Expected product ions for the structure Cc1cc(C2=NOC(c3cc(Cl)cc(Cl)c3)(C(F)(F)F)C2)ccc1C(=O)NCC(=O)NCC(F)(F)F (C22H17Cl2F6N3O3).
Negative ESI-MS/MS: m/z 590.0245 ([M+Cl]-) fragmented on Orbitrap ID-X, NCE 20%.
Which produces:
[534.0381, 16];[554.0447, 100];[590.0247, 2]
